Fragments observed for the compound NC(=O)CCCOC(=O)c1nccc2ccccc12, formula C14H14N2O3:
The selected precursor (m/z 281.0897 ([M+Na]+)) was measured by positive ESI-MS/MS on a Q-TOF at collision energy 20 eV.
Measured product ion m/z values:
>30%: 196.038 [C10H7NNaO2+], 281.089 [C14H14N2NaO3+]. 5-30%: 108.043 [C4H7NNaO+], 152.048 [C9H7NNa+]. <5%: 86.061 [C4H8NO+].
